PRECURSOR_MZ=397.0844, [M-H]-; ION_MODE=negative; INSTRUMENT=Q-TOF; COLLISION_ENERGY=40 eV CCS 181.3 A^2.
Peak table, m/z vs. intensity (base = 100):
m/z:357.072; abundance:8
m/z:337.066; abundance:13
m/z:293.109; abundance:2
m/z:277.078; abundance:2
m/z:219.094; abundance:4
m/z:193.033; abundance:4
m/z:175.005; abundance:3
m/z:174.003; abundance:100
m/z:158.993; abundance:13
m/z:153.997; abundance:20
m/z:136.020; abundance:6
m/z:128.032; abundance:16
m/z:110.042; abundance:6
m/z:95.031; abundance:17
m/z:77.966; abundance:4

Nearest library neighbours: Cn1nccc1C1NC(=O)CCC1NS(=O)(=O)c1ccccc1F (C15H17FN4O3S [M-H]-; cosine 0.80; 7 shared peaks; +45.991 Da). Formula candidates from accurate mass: C18H17F3N2O3S (+1.2 ppm), C10H13F3N8O6 (+1.7 ppm), C13H24ClN4O4PS (-6.9 ppm), C15H21F3N2O3S2 (-7.3 ppm), C17H23N2O3PS2 (+7.3 ppm); 215 CHNOPSFCl formulas within 10 ppm. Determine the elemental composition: C18H17F3N2O3S. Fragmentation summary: 357.072 C18H14FN2O3S-, 337.066 C18H13N2O3S-, 193.033 C10H9O2S-, 174.003 C6H5FNO2S-, 158.993 C6H4FO2S-, 153.997 C6H4NO2S-, 128.032 C6H4F2N-, 110.042 C6H5FN-. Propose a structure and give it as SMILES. O=C(Nc1cccc(F)c1F)C1CCN(S(=O)(=O)c2ccccc2F)CC1.
